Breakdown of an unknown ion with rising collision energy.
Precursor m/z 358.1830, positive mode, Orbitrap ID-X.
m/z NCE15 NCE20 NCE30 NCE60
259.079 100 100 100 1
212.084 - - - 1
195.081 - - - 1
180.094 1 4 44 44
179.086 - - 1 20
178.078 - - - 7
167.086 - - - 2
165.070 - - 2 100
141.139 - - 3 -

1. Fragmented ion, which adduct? [M+H]+
2. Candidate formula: C21H27NO2S
3. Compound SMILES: Cc1ccc(C(NC2CCCCC2)c2cccc(S(C)(=O)=O)c2)cc1
4. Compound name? N-[(3-methanesulfonylphenyl)(4-methylphenyl)methyl]cyclohexanamine
